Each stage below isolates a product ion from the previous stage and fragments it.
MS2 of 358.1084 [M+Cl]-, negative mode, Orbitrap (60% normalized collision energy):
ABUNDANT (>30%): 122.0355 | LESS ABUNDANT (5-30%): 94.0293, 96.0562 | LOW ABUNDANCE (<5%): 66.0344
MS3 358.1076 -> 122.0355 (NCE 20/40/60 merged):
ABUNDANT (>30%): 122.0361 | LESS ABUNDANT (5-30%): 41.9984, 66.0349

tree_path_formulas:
C17H17ClN5O2- -(C12H13ClN2O)-> C5H4N3O-
Based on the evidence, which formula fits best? C17H17N5O2. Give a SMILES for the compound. Cc1cn[nH]c1NC(=O)Nc1ccc(Cn2ccccc2=O)cc1.
